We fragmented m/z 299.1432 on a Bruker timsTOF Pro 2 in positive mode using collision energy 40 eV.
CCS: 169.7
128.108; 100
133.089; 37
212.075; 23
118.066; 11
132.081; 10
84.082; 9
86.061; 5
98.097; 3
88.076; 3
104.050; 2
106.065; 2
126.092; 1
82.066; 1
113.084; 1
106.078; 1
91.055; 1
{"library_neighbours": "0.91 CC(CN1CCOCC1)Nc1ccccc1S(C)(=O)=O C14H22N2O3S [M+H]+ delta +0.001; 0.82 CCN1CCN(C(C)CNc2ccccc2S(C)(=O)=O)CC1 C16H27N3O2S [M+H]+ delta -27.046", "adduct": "[M+H]+", "formula": "C14H22N2O3S", "smiles": "CC(CN1CCOCC1)Nc1ccc(S(C)(=O)=O)cc1", "name": "4-methanesulfonyl-N-[1-(morpholin-4-yl)propan-2-yl]aniline"}
